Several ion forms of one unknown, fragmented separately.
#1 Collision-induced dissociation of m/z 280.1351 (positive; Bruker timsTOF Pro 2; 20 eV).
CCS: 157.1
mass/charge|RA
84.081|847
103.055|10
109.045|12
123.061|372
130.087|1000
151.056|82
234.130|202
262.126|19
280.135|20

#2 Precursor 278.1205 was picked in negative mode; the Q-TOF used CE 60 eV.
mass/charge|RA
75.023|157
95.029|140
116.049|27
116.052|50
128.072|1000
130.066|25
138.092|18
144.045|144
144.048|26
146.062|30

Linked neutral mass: 279.1278 from 280.1351 as [M+H]+, 279.1278 from 278.1205 as [M-H]-
Q: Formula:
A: C15H18FNO3
Q: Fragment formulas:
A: from the [M+H]+ precursor, 234.130 C14H17FNO+, 151.056 C9H8FO+, 130.087 C6H12NO2+, 123.061 C8H8F+, 84.081 C5H10N+
Q: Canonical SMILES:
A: O=C(CCc1ccccc1F)NC1(C(=O)O)CCCC1
